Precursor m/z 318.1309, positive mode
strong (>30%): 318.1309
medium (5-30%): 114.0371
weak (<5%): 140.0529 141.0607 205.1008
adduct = [M+H]+
candidate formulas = C13H23N3O2S2 (+1.4 ppm), C10H24FN3O3S2 (-2.2 ppm), C8H18F3N7OS (-3.0 ppm), C12H19F4NO4 (-4.4 ppm); 25 CHNOPSFCl formulas within 5 ppm
formula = C13H23N3O2S2
smiles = Cc1nc(C)c(C(C)N(C)S(=O)(=O)N2CCCCC2)s1
instrument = Orbitrap ID-X
collision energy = 20% (normalized)
